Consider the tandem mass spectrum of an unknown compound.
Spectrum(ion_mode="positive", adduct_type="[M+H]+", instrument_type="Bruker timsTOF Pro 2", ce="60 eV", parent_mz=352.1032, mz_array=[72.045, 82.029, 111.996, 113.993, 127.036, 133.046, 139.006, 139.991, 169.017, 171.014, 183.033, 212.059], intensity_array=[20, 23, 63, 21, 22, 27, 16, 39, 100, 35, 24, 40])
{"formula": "C17H16ClF2N3O", "smiles": "CN(C)C(=O)c1cnc(N2CCc3c(F)ccc(F)c3C2)c(Cl)c1", "name": "5-chloro-6-(5,8-difluoro-1,2,3,4-tetrahydroisoquinolin-2-yl)-N,N-dimethylpyridine-3-carboxamide"}
